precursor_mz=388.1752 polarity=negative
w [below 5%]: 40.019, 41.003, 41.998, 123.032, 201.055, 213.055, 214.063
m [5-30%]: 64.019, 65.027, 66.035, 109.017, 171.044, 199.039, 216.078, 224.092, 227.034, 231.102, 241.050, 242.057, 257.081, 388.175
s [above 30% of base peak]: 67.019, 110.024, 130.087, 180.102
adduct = [M-H]-
candidate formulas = C19H26F3NO4 (+2.8 ppm), C16H31Cl2F2N3O (+3.2 ppm), C21H27NO6 (-3.5 ppm), C15H25F2N7OS (+4.0 ppm); 37 CHNOPSFCl formulas within 5 ppm
formula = C21H27NO6
fragments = 257.081 C15H13O4-; 242.057 C14H10O4-; 241.050 C14H9O4-; 231.102 C14H15O3-; 130.087 C6H12NO2-; 110.024 C5H4NO2-; 109.017 C5H3NO2-; 66.035 C4H4N-
class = Carboxylic acids and derivatives / Amino acids, peptides, and analogues
groups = carboxylic acid, amide, methoxy, benzene ring
smiles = COc1ccc2c(C)c(CCC(=O)NC(CC(C)C)C(=O)O)c(=O)oc2c1C
name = EiM07-28543
instrument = Orbitrap ID-X, MSn scans merged into one pseudo-MS2
collision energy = stepped or merged NCE 20/30/40/60
